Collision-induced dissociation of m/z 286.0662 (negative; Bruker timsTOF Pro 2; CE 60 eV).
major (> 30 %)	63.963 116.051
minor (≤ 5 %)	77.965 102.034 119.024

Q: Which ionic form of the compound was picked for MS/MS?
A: [M-H]-
Q: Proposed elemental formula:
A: C14H13N3O2S
Q: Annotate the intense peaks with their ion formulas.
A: 116.051 C8H6N-; 102.034 C7H4N-; 63.963 O2S-
Q: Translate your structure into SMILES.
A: N#Cc1ccc(CS(=O)(=O)NCc2cccnc2)cc1
